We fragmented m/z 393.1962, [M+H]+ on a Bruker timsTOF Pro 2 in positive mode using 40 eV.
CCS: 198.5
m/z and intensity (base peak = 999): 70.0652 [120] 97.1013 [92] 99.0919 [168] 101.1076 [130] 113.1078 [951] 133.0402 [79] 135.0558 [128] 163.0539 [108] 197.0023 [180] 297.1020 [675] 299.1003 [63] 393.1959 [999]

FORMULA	C19H28N4O3S
SMILES	O=c1[nH]c2ccc(S(=O)(=O)N3CCCN(CC4CCCCC4)CC3)cc2[nH]1
